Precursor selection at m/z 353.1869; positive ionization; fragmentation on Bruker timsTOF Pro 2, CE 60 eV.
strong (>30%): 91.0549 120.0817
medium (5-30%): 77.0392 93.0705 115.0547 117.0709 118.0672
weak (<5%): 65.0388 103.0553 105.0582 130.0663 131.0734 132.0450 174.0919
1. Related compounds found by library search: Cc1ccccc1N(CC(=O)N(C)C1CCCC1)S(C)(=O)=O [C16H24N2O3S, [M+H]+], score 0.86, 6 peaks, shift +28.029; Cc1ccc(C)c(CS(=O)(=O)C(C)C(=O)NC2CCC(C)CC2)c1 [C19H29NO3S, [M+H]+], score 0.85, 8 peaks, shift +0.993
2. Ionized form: [M+H]+
3. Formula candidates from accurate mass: C14H24N8OS (+0.7 ppm), C21H24N2O3 (+2.6 ppm), C19H26F2N2S (+3.3 ppm), C17H28F3O2P (+4.9 ppm), C15H29ClN2O5 (+8.9 ppm); 47 CHNOPSFCl formulas within 10 ppm
4. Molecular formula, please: C21H24N2O3
5. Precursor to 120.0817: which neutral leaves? C13H15NO3
6. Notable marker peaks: 91.0549 = benzyl/tropylium, 77.0392 = phenyl
7. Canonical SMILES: c1cccc(C(CO)CNC(=O)C2CC(=O)N(c3ccc(C)cc3)C2)c1
